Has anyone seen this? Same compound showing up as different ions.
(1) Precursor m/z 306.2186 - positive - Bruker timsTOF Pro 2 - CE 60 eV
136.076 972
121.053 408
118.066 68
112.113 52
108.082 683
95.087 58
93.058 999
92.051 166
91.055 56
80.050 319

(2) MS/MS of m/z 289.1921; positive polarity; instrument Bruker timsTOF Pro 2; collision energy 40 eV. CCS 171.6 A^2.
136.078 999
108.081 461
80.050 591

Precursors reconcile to 305.2113 from 306.2186 as [M+H]+, 305.2114 from 289.1921 as [M+H-NH3]+.
What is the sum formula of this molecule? C17H27N3O2
Assign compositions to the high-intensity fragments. from the [M+H-NH3]+ precursor, 136.078 C8H10NO+, 108.081 C7H10N+, 80.050 C5H6N+
Translate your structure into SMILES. CC(C)c1[nH]ccc1C(=O)NC(CC(N)=O)C1CCCCC1
So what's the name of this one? 3-cyclohexyl-3-{[2-(propan-2-yl)-1H-pyrrol-3-yl]formamido}propanamide
